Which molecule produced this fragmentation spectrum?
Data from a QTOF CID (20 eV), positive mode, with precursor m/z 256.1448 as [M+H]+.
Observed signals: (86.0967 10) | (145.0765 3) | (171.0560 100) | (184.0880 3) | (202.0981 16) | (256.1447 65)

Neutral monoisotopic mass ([M+H]+): 256.1448 - 1.0073 = 255.1375 Da
10 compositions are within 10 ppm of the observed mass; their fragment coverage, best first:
C15H17N3O +1.4 ppm, 100%
C7H21N5O3S +4.0 ppm, 98%
C7H19ClFN7 +0.3 ppm, 96%
C8H14FN9 +7.5 ppm, 12%
m/z 145.0765 fits C15H17N3O (as C9H9N2+) and rules out C7H21N5O3S.
Assigned: C15H17N3O; ppm error +1.4; rings + double bonds 9.
Proposed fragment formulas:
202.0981 C11H12N3O+, loss of C4H6
184.0880 C11H10N3+, loss of C4H8O
171.0560 C10H7N2O+, loss of C5H11N
86.0967 C5H12N+, loss of C10H6N2O
Annotation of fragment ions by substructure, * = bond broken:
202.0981 *N(C)C(=O)c1c[nH]nc1-c1ccccc1
171.0560 *C(=O)c1c[nH]nc1-c1ccccc1
86.0967 *N(C)CC1CC1
Result: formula C15H17N3O, SMILES CN(CC1CC1)C(=O)c1c[nH]nc1-c1ccccc1
